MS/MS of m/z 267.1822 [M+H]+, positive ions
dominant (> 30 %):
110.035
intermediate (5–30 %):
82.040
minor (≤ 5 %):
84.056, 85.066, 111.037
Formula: C13H22N4O2
Fragments: 110.035 C4H4N3O+; 84.056 C3H6N3+; 82.040 C3H4N3+
Groups: urea, pyrazole
Smiles: CC(C)Cn1cc(NC(=O)NC2(C)CCOC2)cn1
Name: 1-(3-methyloxolan-3-yl)-3-[1-(2-methylpropyl)-1H-pyrazol-4-yl]urea
Instrument: Bruker timsTOF Pro 2
Collision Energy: 60 eV
Ccs: 167.9
